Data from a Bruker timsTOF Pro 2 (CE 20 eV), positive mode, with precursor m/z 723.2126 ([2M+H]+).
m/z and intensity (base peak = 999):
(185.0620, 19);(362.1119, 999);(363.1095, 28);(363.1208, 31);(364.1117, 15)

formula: C18H14F3N3O2
precursor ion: C36H29F6N6O4+
